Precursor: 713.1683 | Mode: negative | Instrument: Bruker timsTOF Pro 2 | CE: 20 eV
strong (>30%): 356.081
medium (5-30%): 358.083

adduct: [2M-H]-
formula: C18H16ClN3O3
fragments: 356.081 C18H15ClN3O3-
